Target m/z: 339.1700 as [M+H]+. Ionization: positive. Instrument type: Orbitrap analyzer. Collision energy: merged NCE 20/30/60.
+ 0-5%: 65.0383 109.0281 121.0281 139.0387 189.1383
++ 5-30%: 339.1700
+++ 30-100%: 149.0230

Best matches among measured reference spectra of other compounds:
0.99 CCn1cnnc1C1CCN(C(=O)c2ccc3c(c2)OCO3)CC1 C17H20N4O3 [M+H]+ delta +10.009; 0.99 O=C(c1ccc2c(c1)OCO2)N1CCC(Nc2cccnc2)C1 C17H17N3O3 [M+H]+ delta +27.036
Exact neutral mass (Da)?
338.1630
Possible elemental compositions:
C20H22N2O3 (-0.9 ppm), C12H26N4O5S (+1.0 ppm), C13H28ClN4O2P (-3.3 ppm); 21 CHNOPSFCl formulas within 5 ppm
What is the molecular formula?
C20H22N2O3
Fragmentation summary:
149.0230 C8H5O3+; 121.0281 C7H5O2+; 65.0383 C5H5+
2D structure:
c12ccc(C(=O)N3CCN(c4c(C)cccc4C)CC3)cc1OCO2
